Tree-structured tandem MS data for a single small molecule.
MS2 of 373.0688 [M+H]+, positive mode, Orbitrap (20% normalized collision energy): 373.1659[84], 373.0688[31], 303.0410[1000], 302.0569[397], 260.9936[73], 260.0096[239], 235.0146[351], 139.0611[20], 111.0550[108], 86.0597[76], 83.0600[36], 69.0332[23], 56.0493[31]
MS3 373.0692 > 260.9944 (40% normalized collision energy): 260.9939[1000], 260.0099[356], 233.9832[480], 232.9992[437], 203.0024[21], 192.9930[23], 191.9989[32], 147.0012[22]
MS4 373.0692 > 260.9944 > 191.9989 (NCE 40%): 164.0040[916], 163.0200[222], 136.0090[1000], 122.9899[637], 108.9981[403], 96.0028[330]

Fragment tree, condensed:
C13H12F3N6O2S+ -(C4H8N4)-> C9H4F3N2O2S+ -(CF3)-> C8H4N2O2S+
Best-fit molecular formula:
C13H11F3N6O2S
Any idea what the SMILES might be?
O=C(CCCn1cnnn1)Nc1nc2ccc(OC(F)(F)F)cc2s1
